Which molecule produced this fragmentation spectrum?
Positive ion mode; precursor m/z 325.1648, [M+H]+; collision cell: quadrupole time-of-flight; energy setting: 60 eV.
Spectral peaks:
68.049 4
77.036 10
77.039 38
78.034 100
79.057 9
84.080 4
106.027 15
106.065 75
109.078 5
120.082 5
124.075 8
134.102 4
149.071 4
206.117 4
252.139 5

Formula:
C18H20N4O2
Molecular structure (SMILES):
CCc1ccnc(C(=O)N2CCN(C(=O)c3cccnc3)CC2)c1
Which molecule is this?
1-(4-ethylpyridine-2-carbonyl)-4-(pyridine-3-carbonyl)piperazine
